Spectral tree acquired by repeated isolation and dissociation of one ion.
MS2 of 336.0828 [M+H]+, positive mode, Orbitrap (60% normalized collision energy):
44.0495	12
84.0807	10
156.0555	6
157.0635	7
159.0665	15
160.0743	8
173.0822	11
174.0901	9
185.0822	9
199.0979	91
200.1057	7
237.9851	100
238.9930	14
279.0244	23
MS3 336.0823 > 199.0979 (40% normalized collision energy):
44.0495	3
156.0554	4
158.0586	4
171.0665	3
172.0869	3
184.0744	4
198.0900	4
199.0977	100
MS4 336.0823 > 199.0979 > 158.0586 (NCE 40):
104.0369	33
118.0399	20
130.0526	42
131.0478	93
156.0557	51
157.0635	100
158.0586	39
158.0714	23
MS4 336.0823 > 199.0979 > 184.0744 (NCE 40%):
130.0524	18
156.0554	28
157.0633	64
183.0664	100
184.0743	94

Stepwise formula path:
C14H19BrN5+ -(C3H8BrN)-> C11H11N4+ -(C3H5)-> C8H6N4+
C14H19BrN5+ -(C3H8BrN)-> C11H11N4+ -(CH3)-> C10H8N4+
Write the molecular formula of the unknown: C14H18BrN5. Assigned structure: CN1CCN(c2ncnc3c2c(Br)cn3C2CC2)CC1.
